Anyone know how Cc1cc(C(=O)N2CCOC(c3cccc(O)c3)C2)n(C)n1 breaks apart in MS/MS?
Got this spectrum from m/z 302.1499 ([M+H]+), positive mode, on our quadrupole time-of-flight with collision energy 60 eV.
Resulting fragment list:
- 70.0287 (43);
- 77.0394 (50);
- 81.0451 (54);
- 91.0546 (199);
- 95.0608 (54);
- 96.0682 (35);
- 107.0502 (51);
- 108.0560 (87);
- 109.0396 (42);
- 115.0542 (34);
- 123.0556 (999);
- 159.0680 (36)
